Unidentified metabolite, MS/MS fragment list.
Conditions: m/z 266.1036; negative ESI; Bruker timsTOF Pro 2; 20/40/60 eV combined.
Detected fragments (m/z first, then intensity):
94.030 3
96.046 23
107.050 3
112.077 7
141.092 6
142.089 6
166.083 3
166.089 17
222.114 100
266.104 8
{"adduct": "[M-H]-", "neutral_losses": "CO2 (carbon dioxide) to 222.114", "formula": "C13H17NO5", "smiles": "CC1(C(=O)NCc2ccc(C(=O)O)o2)CCCOC1"}
